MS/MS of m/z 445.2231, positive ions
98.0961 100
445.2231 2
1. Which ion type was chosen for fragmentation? [M+H]+
2. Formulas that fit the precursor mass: C22H33FO8 (-0.3 ppm), C26H28N4O3 (-0.7 ppm), C17H30FN8O3P (-1.0 ppm); 71 CHNOPSFCl formulas within 5 ppm
3. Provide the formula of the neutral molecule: C26H28N4O3
4. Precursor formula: C26H29N4O3+
5. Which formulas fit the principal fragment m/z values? 98.0961 C6H12N+
6. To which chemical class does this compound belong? Amino acids, peptides, and analogues
7. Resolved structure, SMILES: COc1ccc2[nH]cc(C=C3C(=O)Nc4ccc(NC(=O)CCN5CCCCC5)cc43)c2c1
8. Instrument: Orbitrap ID-X
9. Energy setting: 30% (normalized)
